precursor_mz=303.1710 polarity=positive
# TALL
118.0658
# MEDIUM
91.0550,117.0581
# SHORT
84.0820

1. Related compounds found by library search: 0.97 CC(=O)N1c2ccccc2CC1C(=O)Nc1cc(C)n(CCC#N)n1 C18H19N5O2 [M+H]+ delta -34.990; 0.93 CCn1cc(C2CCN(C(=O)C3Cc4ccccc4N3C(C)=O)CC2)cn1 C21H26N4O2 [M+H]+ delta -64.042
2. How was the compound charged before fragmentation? [M+H]+
3. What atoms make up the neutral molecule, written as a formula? C17H22N2O3
4. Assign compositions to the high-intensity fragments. 118.0658 C8H8N+; 117.0581 C8H7N+; 91.0550 C7H7+
5. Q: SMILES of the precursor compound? CCOCC1CCN(C(=O)CN2C(=O)Cc3ccccc32)C1
6. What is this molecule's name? 1-{2-[3-(ethoxymethyl)pyrrolidin-1-yl]-2-oxoethyl}-2,3-dihydro-1H-indol-2-one
7. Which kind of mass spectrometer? Bruker timsTOF Pro 2
8. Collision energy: 60 eV
9. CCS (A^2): 169.8
